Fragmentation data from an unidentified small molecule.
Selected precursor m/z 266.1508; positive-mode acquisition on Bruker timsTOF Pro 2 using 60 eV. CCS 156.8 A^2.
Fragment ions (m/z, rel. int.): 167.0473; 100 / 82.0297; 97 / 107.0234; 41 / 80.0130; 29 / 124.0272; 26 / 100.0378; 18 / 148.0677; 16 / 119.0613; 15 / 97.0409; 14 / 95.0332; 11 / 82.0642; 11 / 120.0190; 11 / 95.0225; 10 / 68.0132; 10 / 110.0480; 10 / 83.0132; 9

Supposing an [M+H]+ ion, M works out to 266.1508 - 1.0073 = 265.1435 Da.
Neutral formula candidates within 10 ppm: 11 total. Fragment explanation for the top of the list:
C10H20FN3O4 -1.0 ppm, 60%
C11H24NO4P -2.9 ppm, 46%
C13H19N3O3 +3.3 ppm, 90%
C11H16FN7 -6.0 ppm, 61%
For C13H19N3O3, m/z 82.0297 corresponds to C4H4NO+; C11H16FN7 offers no such fragment.
C13H19N3O3 was retained as the molecular formula: +3.3 ppm, RDBE 6, best fragment agreement.
What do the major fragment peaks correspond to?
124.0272 C5H4N2O2+, loss of C8H16NO
107.0234 C5H3N2O+, loss of C8H17NO2
97.0409 C4H5N2O+, loss of C9H15NO2
82.0297 C4H4NO+, loss of C9H16N2O2
80.0130 C4H2NO+, loss of C9H18N2O2
Bond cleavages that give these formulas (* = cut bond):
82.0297 *C(=O)N1CCC1*
80.0130 *C(=O)N1CCC1*
The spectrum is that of 4,6-dimethoxy-5-[2-(propan-2-yl)azetidine-1-carbonyl]pyrimidine, C13H19N3O3, SMILES COc1ncnc(OC)c1C(=O)N1CCC1C(C)C.
